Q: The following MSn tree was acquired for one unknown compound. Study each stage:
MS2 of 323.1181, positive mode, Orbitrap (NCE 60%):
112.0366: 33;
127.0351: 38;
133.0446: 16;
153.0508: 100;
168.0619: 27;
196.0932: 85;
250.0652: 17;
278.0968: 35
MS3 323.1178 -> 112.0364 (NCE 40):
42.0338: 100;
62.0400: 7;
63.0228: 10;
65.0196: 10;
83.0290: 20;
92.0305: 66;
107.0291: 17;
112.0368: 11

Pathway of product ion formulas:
C14H16F5N2O+ -(C11H11F2NO)-> C3H5F3N+
- Determine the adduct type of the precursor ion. [M+H]+
- Anyone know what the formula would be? C14H15F5N2O
- Resolved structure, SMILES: NC1CCC(c2cccc(F)c2F)CN(CC(F)(F)F)C1=O
- Title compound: (3R,6S)-3-Amino-6-(2,3-difluorophenyl)-1-(2,2,2-trifluoroethyl)azepan-2-one
